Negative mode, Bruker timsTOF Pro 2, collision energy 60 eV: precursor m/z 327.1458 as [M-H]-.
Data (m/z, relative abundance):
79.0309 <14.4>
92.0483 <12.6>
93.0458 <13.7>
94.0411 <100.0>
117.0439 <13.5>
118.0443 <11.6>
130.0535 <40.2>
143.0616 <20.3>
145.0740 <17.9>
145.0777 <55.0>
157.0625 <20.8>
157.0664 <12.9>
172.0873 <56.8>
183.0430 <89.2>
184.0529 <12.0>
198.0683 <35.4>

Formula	C17H20N4O3
Smiles	Cc1cc(C(=O)NC(CC2CC2)C(=O)O)c(C)n1-c1cnccn1
